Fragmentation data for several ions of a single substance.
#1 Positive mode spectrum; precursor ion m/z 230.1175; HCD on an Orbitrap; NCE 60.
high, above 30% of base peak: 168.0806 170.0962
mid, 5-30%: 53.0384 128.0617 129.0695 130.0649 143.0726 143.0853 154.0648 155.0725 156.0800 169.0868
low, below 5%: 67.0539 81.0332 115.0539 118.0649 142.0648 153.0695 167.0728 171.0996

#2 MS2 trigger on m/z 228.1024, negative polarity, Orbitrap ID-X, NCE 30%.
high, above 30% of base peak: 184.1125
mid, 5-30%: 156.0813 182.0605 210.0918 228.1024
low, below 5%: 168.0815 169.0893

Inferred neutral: 229.1102 from 230.1175 as [M+H]+, 229.1097 from 228.1024 as [M-H]-
Q: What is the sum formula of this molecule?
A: C14H15NO2
Q: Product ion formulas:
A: from the [M-H]- precursor, 210.0918 C14H12NO-, 184.1125 C13H14N-, 182.0605 C12H8NO-, 156.0813 C11H10N-
Q: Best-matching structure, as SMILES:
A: O=C(O)CC1CCCc2c1[nH]c1ccccc21
